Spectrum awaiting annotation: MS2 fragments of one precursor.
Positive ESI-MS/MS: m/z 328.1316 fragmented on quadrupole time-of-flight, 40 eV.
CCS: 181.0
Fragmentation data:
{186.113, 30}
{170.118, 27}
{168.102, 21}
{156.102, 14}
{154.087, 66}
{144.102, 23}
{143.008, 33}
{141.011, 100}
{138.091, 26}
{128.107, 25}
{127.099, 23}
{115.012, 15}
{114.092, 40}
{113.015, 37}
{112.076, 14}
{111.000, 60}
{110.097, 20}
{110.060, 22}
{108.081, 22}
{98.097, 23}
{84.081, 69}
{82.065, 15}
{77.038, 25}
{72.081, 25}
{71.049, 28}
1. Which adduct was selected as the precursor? [M+H]+
2. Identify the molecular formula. C16H22ClNO4
3. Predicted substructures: amide, methoxy, benzene ring, morpholine, aryl chloride
4. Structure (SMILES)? C(Oc1cccc(Cl)c1)C(=O)N1CC(COC)OC(C)(C)C1
